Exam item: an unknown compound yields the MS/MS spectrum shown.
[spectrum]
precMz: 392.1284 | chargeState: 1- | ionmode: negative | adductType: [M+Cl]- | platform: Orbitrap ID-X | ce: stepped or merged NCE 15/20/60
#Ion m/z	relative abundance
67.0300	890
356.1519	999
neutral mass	357.1590
precursor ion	C21H19ClN5O-
fragments	356.1519 C21H18N5O-, 67.0300 C3H3N2-
neutral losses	ClH (hydrogen chloride) to 356.1519
formula	C21H19N5O
rdbe	15
groups	amide, benzene ring, imidazole
smiles	O=C(Nc1ccc(Cn2ccnc2)cc1)c1cccc(Cn2ccnc2)c1
